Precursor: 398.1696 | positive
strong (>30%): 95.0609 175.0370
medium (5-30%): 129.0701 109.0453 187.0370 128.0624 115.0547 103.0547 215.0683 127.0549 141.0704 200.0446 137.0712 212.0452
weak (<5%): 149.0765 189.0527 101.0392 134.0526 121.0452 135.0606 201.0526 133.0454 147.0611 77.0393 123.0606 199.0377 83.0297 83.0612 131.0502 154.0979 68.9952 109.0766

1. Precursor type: [M+H]+
2. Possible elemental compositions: C24H28ClNS (-2.0 ppm), C19H22F3N3O3 (+2.5 ppm), C10H26ClF2N7O5 (-7.2 ppm), C16H31NO6S2 (+7.7 ppm); 110 CHNOPSFCl formulas within 10 ppm
3. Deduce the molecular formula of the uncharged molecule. C19H22F3N3O3
4. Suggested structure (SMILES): Cn1cc(CCC(=O)NC2(c3cccc(OC(F)(F)F)c3)CCOCC2)cn1
5. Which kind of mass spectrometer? Bruker timsTOF Pro 2
6. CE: 60 eV
7. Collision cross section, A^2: 185.1
